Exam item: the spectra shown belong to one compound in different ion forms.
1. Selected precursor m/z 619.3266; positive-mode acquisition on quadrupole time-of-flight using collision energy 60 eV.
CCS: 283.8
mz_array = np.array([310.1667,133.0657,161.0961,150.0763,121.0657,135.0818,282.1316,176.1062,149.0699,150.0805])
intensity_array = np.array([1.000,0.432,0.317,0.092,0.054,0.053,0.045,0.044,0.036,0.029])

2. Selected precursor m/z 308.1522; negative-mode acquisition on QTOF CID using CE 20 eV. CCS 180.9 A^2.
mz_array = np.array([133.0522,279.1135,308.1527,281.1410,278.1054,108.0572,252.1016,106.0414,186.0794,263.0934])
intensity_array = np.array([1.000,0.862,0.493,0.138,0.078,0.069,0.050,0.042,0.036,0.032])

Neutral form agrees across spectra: 309.1597 from 619.3266 as [2M+H]+; 309.1595 from 308.1522 as [M-H]-.
1. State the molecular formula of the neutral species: C17H19N5O
2. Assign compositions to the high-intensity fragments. from the [M-H]- precursor, 281.1410 C16H17N4O-, 279.1135 C15H13N5O-, 278.1054 C15H12N5O-, 252.1016 C14H12N4O-, 133.0522 C6H5N4-
3. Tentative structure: CCOc1ccc(C2CC2Nc2ccc3nnc(C)n3n2)cc1
